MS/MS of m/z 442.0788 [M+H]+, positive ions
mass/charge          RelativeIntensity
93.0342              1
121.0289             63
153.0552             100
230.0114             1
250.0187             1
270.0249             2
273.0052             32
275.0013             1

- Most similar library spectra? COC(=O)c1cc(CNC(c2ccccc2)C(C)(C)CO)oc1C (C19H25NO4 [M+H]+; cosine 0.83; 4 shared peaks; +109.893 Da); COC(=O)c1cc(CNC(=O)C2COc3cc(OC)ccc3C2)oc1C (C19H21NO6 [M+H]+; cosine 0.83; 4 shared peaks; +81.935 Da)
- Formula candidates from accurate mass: C20H19ClF2NO4P (+1.6 ppm), C19H15ClF3N3O4 (+2.7 ppm), C13H13F5N7O3P (-5.1 ppm), C20H11N9O2S (-9.3 ppm); 304 CHNOPSFCl formulas within 10 ppm
- What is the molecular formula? C19H15ClF3N3O4
- Assign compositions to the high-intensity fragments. 153.0552 C8H9O3+, 121.0289 C7H5O2+
- Does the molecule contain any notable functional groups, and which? ester; amide; methoxy; benzene ring; furan; pyrazole; trifluoromethyl
- Annotation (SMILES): COC(=O)c1cc(CNC(=O)c2cnn(-c3cccc(Cl)c3)c2C(F)(F)F)oc1C
- Which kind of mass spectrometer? Bruker timsTOF Pro 2
- Which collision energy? 40 eV
- CCS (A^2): 204.0
